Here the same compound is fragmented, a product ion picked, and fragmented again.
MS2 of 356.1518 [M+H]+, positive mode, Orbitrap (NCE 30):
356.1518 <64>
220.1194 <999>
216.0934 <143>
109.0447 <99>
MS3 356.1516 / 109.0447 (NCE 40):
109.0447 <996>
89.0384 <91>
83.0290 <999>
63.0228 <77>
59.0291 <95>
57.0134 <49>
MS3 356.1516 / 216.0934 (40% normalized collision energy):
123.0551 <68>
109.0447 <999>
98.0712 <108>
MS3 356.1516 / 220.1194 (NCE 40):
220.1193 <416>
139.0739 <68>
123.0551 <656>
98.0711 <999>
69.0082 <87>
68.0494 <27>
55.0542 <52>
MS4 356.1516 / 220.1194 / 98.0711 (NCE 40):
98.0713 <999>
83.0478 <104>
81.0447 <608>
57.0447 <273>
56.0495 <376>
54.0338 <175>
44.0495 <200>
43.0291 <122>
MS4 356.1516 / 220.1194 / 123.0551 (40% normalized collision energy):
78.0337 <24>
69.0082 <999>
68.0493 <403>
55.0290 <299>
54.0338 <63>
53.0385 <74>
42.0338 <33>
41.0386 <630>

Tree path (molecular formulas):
C18H19FN5O2+, minus C11H13N5O2 gives C7H6F+
C18H19FN5O2+, minus C6H8N2O2 gives C12H11FN3+
C18H19FN5O2+, minus C8H5FO gives C10H14N5O+, minus C6H6N2O gives C4H8N3+
C18H19FN5O2+, minus C8H5FO gives C10H14N5O+, minus C4H7N3 gives C6H7N2O+
1. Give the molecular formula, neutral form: C18H18FN5O2
2. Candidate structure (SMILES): Cc1cc(NC(=O)Cc2ccc(F)cc2)n(-c2nc(=O)c(C)c(C)[nH]2)n1
